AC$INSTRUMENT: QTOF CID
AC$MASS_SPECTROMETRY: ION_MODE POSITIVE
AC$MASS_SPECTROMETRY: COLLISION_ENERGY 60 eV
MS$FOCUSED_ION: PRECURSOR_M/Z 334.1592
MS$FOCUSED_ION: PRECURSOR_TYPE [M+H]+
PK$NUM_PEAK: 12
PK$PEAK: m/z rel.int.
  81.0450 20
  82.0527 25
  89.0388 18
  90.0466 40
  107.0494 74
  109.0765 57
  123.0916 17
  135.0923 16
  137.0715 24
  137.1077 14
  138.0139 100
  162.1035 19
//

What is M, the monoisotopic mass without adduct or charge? 333.1511. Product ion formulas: 137.0715 C7H9N2O+, 109.0765 C6H9N2+, 90.0466 C7H6+, 82.0527 C4H6N2+, 81.0450 C4H5N2+. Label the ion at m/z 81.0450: C4H5N2+. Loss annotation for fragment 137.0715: C10H15NOS. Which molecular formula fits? C17H23N3O2S. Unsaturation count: 8. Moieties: secondary amine, benzene ring, imidazole. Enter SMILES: C1(NCc2ccc(S(C)=O)cc2)CCOC1c1nccn1CC.
